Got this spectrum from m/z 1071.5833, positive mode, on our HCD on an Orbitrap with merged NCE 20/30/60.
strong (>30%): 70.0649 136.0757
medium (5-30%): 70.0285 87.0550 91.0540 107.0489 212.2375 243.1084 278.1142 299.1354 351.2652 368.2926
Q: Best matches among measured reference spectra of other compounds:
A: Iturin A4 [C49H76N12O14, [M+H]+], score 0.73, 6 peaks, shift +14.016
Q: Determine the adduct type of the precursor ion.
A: [M+H]+
Q: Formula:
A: C50H78N12O14
Q: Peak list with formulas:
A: 136.0757 C8H10NO+; 70.0649 C4H8N+; 70.0285 C3H4NO+
Q: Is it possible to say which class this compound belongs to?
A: Hybrid peptides
Q: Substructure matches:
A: amide; lactam; phenol; alcohol; benzene ring; pyrrolidine; long alkyl chain
Q: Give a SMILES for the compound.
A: CC(C)CCCCCCCCCCC1CC(=O)NC(CC(N)=O)C(=O)NC(Cc2ccc(O)cc2)C(=O)NC(CC(N)=O)C(=O)NC(CCC(N)=O)C(=O)N2CCCC2C(=O)NC(CC(N)=O)C(=O)NC(CO)C(=O)N1
Q: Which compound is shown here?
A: Iturin A6
Q: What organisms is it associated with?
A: Bacillus amyloliquefaciens
